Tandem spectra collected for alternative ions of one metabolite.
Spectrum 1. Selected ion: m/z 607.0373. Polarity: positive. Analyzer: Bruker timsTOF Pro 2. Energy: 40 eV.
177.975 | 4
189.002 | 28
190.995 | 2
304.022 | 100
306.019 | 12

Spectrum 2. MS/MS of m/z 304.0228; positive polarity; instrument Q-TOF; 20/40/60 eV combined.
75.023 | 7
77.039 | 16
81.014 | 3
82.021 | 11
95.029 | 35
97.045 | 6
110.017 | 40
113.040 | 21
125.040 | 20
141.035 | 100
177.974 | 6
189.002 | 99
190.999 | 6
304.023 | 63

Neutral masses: 303.0150 from 607.0373 as [2M+H]+; 303.0155 from 304.0228 as [M+H]+.
Q: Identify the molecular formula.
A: C10H10FN3O3S2
Q: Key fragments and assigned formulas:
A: from the [M+H]+ precursor, 189.002 C7H6FO3S+, 125.040 C7H6FO+, 113.040 C6H6FO+, 95.029 C6H4F+, 77.039 C6H5+
Q: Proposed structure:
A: COc1ccc(S(=O)(=O)Nc2nnc(C)s2)c(F)c1
Q: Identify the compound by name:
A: 2-fluoro-4-methoxy-N-(5-methyl-1,3,4-thiadiazol-2-yl)benzene-1-sulfonamide
